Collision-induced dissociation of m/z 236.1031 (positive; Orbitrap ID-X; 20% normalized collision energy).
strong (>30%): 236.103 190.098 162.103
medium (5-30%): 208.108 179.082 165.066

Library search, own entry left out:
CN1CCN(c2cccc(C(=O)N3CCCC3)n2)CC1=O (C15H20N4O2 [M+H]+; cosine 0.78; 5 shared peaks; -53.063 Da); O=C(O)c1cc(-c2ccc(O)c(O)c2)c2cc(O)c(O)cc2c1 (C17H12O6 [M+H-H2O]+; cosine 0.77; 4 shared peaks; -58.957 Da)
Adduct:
[M+H]+
Possible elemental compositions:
C11H13N3O3 (+0.6 ppm), C9H15F2N3S (+1.5 ppm), C6H14ClN7O (+4.2 ppm), C8H14FN3O4 (-4.3 ppm)
From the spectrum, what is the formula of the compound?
C11H13N3O3
Which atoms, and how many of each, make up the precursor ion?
C11H14N3O3+
Observed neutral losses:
CO (carbon monoxide) to 208.108; CH2O2 (formic acid (or H2O + CO)) to 190.098
Assigned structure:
O=C(O)c1cccc(N2CCN(C)C(=O)C2)n1
Common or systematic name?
6-(4-methyl-3-oxopiperazin-1-yl)pyridine-2-carboxylic acid
